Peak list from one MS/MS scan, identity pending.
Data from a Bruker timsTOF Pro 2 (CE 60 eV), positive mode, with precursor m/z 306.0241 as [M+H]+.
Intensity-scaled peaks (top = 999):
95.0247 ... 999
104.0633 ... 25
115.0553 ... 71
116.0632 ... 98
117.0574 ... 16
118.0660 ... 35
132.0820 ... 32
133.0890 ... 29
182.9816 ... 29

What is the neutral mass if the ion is [M+H]+? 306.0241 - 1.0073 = 305.0168 Da.
Elemental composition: C13H12BrN3O, +1.5 ppm, RDBE 9.
Diagnostic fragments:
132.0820 C9H10N+, loss of C4H3BrN2O
116.0632 C9H8+, loss of C4H5BrN3O
115.0553 C9H7+, loss of C4H6BrN3O
95.0247 C4H3N2O+, loss of C9H10BrN
Assigned: 6-bromo-2-(1H-pyrazole-3-carbonyl)-1,2,3,4-tetrahydroisoquinoline / C13H12BrN3O / O=C(c1cc[nH]n1)N1CCc2cc(Br)ccc2C1
